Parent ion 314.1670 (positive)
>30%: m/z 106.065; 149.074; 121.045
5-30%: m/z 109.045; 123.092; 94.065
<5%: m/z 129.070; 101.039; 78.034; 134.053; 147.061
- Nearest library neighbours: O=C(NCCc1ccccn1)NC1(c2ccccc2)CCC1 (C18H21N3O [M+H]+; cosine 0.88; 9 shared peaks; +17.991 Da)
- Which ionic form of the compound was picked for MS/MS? [M+H]+
- Which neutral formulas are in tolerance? C18H20FN3O (+2.2 ppm), C14H29Cl2NO2 (+7.0 ppm), C11H17F2N9 (+7.1 ppm), C15H24FN3OS (-8.6 ppm); 27 CHNOPSFCl formulas within 10 ppm
- Identify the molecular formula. C18H20FN3O
- Formula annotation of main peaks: 129.070 C10H9+; 123.092 C7H11N2+; 121.045 C8H6F+; 109.045 C7H6F+; 106.065 C7H8N+; 101.039 C8H5+; 94.065 C6H8N+; 78.034 C5H4N+
- Molecule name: 3-[1-(4-fluorophenyl)cyclobutyl]-1-[2-(pyridin-2-yl)ethyl]urea
- What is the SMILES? n1ccccc1CCNC(=O)NC1(c2ccc(F)cc2)CCC1
- Instrument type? Bruker timsTOF Pro 2
- CE: 40 eV
- CCS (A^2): 173.5
